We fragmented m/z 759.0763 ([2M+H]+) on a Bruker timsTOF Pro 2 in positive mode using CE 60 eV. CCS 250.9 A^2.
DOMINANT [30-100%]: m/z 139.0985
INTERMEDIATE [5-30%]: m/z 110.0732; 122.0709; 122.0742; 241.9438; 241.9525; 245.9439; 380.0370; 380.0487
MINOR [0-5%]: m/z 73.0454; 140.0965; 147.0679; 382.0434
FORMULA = C15H14ClN5OS2
FRAGMENTS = 139.0985 C6H11N4+; 122.0709 C6H8N3+
SMILES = O=C(Cc1csc(-c2ccc(Cl)s2)n1)NCc1nncn1C1CC1
